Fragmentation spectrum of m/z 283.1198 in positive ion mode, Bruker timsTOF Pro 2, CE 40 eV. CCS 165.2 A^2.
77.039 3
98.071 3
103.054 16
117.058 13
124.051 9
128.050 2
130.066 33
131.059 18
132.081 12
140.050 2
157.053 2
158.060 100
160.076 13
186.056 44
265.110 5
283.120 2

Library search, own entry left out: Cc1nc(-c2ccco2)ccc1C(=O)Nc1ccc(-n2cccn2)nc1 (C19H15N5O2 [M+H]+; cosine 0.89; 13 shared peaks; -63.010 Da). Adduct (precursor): [M+H]+. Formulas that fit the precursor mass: C10H17F3N4S (-0.3 ppm), C15H14N4O2 (+3.0 ppm), C7H19ClN8S (-5.9 ppm); 27 CHNOPSFCl formulas within 10 ppm. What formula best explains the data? C15H14N4O2. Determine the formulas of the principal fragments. 186.056 C11H8NO2+; 160.076 C10H10NO+; 158.060 C10H8NO+; 130.066 C9H8N+; 117.058 C8H7N+. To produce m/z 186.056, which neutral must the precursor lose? C4H7N3. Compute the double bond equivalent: 11. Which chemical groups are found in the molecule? amide, pyridine, furan, pyrazole. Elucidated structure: Cc1nc(-c2ccco2)ccc1C(=O)Nc1ccn(C)n1. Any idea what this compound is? 6-(furan-2-yl)-2-methyl-N-(1-methyl-1H-pyrazol-3-yl)pyridine-3-carboxamide.
